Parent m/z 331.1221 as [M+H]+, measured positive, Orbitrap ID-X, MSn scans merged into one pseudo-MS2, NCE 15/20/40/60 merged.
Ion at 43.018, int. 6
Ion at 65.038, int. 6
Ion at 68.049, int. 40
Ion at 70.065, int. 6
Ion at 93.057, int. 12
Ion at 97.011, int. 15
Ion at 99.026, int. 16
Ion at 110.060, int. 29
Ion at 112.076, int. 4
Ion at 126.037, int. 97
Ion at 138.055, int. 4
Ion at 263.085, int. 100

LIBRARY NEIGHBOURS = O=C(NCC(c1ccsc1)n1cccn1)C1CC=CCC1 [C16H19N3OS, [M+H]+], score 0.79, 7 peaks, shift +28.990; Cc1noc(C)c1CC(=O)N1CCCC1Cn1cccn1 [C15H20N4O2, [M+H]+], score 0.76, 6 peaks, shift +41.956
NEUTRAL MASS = 330.1150
FORMULA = C16H18N4O2S
PRECURSOR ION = C16H19N4O2S+
FRAGMENTS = 263.085 C13H15N2O2S+, 126.037 C6H8NS+, 68.049 C4H6N+
GROUPS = amide, thiophene, pyrazole
SMILES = Cc1noc(C)c1CC(=O)NCC(c1cccs1)n1cccn1
